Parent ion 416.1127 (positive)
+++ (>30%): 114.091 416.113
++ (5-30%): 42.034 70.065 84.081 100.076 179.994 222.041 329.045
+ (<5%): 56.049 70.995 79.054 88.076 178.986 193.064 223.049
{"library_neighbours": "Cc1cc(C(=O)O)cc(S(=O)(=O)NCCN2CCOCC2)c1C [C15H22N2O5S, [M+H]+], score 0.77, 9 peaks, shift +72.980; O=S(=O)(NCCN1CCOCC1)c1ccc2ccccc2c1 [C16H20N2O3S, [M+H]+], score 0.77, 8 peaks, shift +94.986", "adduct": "[M+H]+", "formula": "C17H25N3O3S3", "fragments": "329.045 C13H17N2O2S3+; 222.041 C11H12NS2+; 179.994 C8H6NS2+; 114.091 C6H12NO+; 100.076 C5H10NO+; 84.081 C5H10N+; 70.065 C4H8N+; 42.034 C2H4N+", "diagnostic_ions": "100.076 = methylene-morpholinium", "groups": "tertiary amine, sulfonamide, morpholine, thiophene, thiazole", "smiles": "CC(C)Cc1csc(-c2csc(S(=O)(=O)NCCN3CCOCC3)c2)n1", "name": "4-[4-(2-METHYLPROPYL)-1,3-THIAZOL-2-YL]-N-[2-(MORPHOLIN-4-YL)ETHYL]THIOPHENE-2-SULFONAMIDE", "instrument": "Orbitrap ID-X, MSn scans merged into one pseudo-MS2", "collision_energy": "merged NCE 20/40/45/60"}
